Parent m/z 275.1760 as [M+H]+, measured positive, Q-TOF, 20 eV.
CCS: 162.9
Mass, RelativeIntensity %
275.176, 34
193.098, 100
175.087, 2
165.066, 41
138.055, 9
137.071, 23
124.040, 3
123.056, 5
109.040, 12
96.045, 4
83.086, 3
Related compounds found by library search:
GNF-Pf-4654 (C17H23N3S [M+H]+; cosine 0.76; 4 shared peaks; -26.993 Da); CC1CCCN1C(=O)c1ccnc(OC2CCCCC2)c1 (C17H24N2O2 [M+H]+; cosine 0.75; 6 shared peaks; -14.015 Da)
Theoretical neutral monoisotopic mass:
274.1681
Candidate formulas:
C9H22N8S (-0.3 ppm), C13H23FN2O3 (-2.0 ppm), C16H22N2O2 (+2.2 ppm), C14H27O3P (-3.9 ppm); 8 CHNOPSFCl formulas within 10 ppm
What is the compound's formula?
C16H22N2O2
Precursor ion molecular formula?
C16H23N2O2+
For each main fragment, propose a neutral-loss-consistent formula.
193.098 C10H13N2O2+; 165.066 C8H9N2O2+; 138.055 C7H8NO2+; 137.071 C7H9N2O+; 123.056 C6H7N2O+
SMILES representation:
O=C(c1c(CC)noc1C)N(CC#C)C1CCCCC1
